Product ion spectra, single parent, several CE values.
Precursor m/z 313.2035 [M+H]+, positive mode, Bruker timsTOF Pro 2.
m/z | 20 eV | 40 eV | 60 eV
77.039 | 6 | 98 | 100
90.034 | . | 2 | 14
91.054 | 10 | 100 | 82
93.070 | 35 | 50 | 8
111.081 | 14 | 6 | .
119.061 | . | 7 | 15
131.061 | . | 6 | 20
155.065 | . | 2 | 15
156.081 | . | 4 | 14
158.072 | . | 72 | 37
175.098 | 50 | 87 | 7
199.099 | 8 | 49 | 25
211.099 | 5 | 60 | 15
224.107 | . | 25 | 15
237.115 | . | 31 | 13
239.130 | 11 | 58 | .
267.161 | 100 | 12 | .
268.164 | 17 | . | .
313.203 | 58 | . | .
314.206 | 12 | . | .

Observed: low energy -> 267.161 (C16H19N4+) base peak; high energy -> 77.039 (C6H5+) base peak.
- Fragment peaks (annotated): 267.161 C16H19N4+; 239.130 C14H15N4+; 237.115 C14H13N4+; 211.099 C12H11N4+; 199.099 C11H11N4+; 175.098 C9H11N4+; 158.072 C9H8N3+; 156.081 C11H10N+
- Candidate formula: C18H24N4O
- SMILES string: c1ccc(NC2CC(OCC)C23CCC3)cc1-c1ncn(C)n1
